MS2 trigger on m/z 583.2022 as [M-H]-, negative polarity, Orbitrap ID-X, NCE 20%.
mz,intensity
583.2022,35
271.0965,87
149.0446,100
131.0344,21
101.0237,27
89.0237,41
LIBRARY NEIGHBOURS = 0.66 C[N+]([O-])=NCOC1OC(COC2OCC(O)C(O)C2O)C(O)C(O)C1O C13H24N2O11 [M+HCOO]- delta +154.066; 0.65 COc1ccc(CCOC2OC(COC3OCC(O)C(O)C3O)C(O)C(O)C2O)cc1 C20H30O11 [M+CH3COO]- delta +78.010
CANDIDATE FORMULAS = C27H36O14 (-1.8 ppm), C25H35ClF5N4O2P (-2.0 ppm), C21H41ClO16 (+2.0 ppm); 333 CHNOPSFCl formulas within 5 ppm
FORMULA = C27H36O14
CLASS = Benzopyrans
SMILES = O(C1OC(COC2OCC(O)(CO)C2O)C(O)C(O)C1O)C(C)(C)C1Cc2c(cc3oc(C)cc(=O)c3c2OC)O1
